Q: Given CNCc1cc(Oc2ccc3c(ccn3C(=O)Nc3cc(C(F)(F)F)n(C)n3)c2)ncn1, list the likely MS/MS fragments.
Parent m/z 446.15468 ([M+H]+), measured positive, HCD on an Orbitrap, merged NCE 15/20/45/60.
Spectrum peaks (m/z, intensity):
[70.02869, 999],
[446.15438, 879] = C20H19F3N7O2+,
[212.08204, 856] = C12H10N3O+,
[143.06042, 368] = C9H7N2+,
[157.07611, 209],
[255.12412, 172] = C14H15N4O+,
[134.06003, 164] = C8H8NO+,
[169.07622, 151],
[44.04955, 140] = C2H6N+,
[184.08720, 136] = C11H10N3+,
[123.07899, 135],
[96.04431, 124],
[197.07098, 122],
[122.07109, 114] = C6H8N3+,
[196.08710, 104] = C12H10N3+,
[132.04448, 100] = C8H6NO+,
[95.06037, 94] = C5H7N2+,
[144.05564, 86],
[96.06820, 75],
[82.02872, 71]
